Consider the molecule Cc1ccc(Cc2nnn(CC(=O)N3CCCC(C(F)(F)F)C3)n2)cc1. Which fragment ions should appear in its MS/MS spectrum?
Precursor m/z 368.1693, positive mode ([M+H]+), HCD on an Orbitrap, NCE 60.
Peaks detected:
strong (>30%): 166.0835 152.0677
medium (5-30%): 130.0647 124.0365 117.0507 105.0695 103.0538 97.0444 77.0194 56.0492
weak (<5%): 132.0615 103.0350 43.0177
